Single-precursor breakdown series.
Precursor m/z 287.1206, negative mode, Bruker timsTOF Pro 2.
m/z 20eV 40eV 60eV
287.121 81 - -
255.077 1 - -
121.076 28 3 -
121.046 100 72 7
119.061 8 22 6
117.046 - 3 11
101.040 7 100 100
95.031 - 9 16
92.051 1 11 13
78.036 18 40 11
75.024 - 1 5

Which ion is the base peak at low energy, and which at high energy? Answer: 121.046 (C8H6F-) and 101.040 (C8H5-), respectively.
{"adduct": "[M-H]-", "formula": "C16H17FN2O2", "smiles": "CN(CCc1ccc(F)cc1)Cc1ncccc1C(=O)O"}
